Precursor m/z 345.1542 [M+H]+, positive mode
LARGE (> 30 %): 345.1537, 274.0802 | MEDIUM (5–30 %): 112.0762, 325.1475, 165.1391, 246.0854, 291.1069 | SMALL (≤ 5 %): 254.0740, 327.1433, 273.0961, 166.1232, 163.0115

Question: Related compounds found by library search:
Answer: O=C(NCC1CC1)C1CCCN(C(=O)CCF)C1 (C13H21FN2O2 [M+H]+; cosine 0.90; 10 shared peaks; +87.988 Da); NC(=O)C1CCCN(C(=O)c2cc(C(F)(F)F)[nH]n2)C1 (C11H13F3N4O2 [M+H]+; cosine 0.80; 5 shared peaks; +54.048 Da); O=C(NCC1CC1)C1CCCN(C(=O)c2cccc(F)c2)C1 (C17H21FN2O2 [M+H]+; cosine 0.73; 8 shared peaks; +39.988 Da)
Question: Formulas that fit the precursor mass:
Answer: C10H17FN10O3 (0.0 ppm), C15H19F3N4O2 (+2.7 ppm), C13H16N10O2 (+3.4 ppm), C10H20ClF3N8 (+5.1 ppm), C14H25N4O2PS (+9.7 ppm); 64 CHNOPSFCl formulas within 10 ppm
Question: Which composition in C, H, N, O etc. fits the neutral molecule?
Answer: C15H19F3N4O2
Question: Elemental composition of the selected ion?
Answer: C15H20F3N4O2+
Question: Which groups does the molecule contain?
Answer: amide; piperidine; pyrazole; trifluoromethyl
Question: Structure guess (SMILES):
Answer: O=C(NCC1CC1)C1CCCN(C(=O)c2[nH]ncc2C(F)(F)F)C1
Question: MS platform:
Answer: Bruker timsTOF Pro 2
Question: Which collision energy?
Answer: 20 eV
Question: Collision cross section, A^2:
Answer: 176.2
